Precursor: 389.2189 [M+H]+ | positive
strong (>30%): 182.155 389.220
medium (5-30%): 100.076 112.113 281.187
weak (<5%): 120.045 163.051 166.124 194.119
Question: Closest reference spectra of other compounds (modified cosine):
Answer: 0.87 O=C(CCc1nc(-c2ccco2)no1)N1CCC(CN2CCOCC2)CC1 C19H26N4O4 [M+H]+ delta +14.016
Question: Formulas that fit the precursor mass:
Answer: C20H28N4O4 (+1.5 ppm), C19H33ClN2O4 (-3.2 ppm), C18H25FN8O (-4.9 ppm), C15H34FN2O6P (-5.7 ppm); 67 CHNOPSFCl formulas within 10 ppm
Question: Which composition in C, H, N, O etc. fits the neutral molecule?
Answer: C20H28N4O4
Question: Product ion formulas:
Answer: 182.155 C11H20NO+, 112.113 C7H14N+, 100.076 C5H10NO+
Question: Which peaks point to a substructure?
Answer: 100.076 = methylene-morpholinium
Question: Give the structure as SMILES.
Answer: O=C(CCc1nc(-c2ccco2)no1)N1CCC(CCN2CCOCC2)CC1
Question: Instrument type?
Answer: Bruker timsTOF Pro 2
Question: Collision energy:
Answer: stepped 20/40/60 eV
Question: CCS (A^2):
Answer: 186.4
